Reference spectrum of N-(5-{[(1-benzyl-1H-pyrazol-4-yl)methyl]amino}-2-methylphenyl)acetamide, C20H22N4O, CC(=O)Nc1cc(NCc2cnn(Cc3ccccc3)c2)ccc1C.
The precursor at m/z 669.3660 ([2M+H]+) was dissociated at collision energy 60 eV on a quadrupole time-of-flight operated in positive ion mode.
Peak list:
strong (>30%): 91.054 [C7H7+] 177.102 [C10H13N2O+] 255.149 171.092 [C11H11N2+] 159.091 [C10H11N2+]
medium (5-30%): 163.087 [C9H11N2O+] 267.149 335.186 [C20H23N4O+]
Collision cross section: 251.3
